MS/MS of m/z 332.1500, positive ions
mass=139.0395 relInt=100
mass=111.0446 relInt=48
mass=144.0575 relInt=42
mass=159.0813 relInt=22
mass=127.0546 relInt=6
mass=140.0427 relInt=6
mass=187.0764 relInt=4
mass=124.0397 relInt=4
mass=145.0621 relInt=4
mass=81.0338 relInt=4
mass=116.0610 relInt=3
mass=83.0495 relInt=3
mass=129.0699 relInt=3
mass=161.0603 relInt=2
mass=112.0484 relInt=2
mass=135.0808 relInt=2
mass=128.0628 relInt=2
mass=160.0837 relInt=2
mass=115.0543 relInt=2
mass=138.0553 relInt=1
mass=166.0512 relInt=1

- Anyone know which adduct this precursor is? [M+H]+
- Composition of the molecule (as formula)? C18H21NO5
- To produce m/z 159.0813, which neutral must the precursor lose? C7H11NO4
- Anyone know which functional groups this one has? amide, alcohol, methoxy, benzene ring, pyrrolidine, furan
- Propose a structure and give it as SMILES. c1(C2CC(O)CN2C(=O)c2ccc(COC)o2)cccc(OC)c1
- Instrument: Bruker timsTOF Pro 2
- CE: 40 eV
- CCS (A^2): 179.8
